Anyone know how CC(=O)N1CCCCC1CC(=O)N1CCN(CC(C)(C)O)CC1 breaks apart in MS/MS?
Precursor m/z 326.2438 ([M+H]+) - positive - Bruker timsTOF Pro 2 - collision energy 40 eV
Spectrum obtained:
84.0809 / 67 | 126.0917 / 100 | 141.1395 / 2 | 168.1024 / 18 | 183.1504 / 2
